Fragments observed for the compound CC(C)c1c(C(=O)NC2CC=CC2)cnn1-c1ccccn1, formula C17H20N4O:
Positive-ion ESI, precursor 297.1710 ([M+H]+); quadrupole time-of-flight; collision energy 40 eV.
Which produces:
214.098 (999), 146.072 (924), 172.051 (466),
188.119 (451), 78.034 (386), 231.125 (346),
186.104 (338), 189.078 (327), 147.092 (320),
145.040 (189), 199.075 (167), 67.054 (164),
171.083 (145), 117.058 (137), 118.065 (132),
95.060 (132), 105.045 (124), 159.092 (112),
169.077 (110), 198.067 (108)
